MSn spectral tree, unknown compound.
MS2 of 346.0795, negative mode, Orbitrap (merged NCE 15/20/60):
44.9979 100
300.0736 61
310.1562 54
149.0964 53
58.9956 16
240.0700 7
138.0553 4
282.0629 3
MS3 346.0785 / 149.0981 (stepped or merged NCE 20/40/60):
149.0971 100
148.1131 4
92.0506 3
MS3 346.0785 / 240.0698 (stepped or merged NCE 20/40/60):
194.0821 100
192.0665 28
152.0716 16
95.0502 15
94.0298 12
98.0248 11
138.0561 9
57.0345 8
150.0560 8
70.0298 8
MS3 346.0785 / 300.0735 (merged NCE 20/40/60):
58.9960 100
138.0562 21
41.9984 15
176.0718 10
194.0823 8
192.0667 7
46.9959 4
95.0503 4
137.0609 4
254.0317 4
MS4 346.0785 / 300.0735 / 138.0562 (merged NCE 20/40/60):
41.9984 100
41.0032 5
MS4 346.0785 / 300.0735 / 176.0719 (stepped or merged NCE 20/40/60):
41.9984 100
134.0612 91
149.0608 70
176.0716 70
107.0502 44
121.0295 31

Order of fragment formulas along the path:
C14H20NO5S2-, minus C3H6O2S gives C11H14NO3S-
C14H20NO5S2-, minus CH2O2 gives C13H18NO3S2-, minus C6H10OS2 gives C7H8NO2-
C14H20NO5S2-, minus CH2O2 gives C13H18NO3S2-, minus C3H8OS2 gives C10H10NO2-
Which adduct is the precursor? [M+HCOO]-
Which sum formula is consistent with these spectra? C13H19NO3S2
Molecular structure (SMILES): Cc1cc(C(=O)NCC2(O)CSCCSC2)c(C)o1
